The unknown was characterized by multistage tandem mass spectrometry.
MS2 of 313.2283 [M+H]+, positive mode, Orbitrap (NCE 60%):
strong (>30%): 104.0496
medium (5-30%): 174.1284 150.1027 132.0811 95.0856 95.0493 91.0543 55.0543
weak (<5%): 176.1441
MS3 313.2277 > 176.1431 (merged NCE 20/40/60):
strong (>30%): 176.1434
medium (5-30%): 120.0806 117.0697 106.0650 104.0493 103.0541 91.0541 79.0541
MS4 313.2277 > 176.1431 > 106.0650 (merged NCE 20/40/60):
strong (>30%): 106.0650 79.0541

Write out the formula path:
C20H29N2O+ -(C8H11NO)-> C12H18N+ -(C5H10)-> C7H8N+
FORMULA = C20H28N2O
SMILES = CCCCCC(=NNC(=O)C1C2CCCCC21)c1ccccc1
